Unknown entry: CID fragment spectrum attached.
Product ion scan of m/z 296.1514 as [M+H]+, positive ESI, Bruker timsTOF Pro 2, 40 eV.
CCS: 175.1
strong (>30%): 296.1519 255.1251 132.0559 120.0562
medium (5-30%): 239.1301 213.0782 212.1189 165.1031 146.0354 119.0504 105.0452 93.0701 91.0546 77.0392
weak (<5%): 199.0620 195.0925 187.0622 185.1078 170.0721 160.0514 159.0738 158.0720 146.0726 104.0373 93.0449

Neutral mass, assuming [M+H]+: 296.1514 - 1.0073 = 295.1441 Da.
Mass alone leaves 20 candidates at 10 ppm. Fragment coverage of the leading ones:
C13H18FN5O2 -1.1 ppm, 64%
C16H17N5O +2.8 ppm, 97%
C14H22N3O2P -2.8 ppm, 65%
C15H22ClN3O -3.4 ppm, 61%
C13H21N5OS -8.7 ppm, 63%
Of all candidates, C16H17N5O explains the product ions best (+2.8 ppm, RDBE 11).
Fragment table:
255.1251 C14H15N4O+, loss of acetonitrile (C2H3N)
239.1301 C14H15N4+, loss of C2H3NO
212.1189 C13H14N3+, loss of C3H4N2O
132.0559 C7H6N3+, loss of C9H12N2O
120.0562 C6H6N3+, loss of C10H12N2O
Taken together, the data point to Cc1nnc(C23CCCC2CN(c2ccncc2C#N)C3)o1 (C16H17N5O).
